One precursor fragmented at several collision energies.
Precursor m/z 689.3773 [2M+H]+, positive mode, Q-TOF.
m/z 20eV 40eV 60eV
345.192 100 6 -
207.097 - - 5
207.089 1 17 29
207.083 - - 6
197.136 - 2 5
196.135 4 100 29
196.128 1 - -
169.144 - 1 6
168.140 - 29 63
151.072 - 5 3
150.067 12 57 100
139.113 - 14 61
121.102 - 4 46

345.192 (C18H25N4O3+) rules the low-energy spectrum, and 150.067 (C7H8N3O+) rules the high-energy one.
- Peak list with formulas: 345.192 C18H25N4O3+; 207.089 C9H11N4O2+; 196.135 C11H18NO2+; 150.067 C7H8N3O+; 139.113 C9H15O+; 121.102 C9H13+
- From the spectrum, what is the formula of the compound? C18H24N4O3
- What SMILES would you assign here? O=C(CCC1CCCCC1)NCC(=O)Nc1ccc2[nH]c(=O)[nH]c2c1
